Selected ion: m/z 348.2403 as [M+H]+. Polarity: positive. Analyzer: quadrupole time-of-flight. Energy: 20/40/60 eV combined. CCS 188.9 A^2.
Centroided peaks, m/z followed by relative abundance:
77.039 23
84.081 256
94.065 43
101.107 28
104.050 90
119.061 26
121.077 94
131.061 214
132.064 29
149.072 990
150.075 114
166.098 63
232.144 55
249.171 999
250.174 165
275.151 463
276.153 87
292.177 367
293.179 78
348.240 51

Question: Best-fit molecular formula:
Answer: C18H29N5O2
Question: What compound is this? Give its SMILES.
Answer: CC(C)c1ncncc1C(=O)NC1CCN(C(=O)NC(C)(C)C)CC1
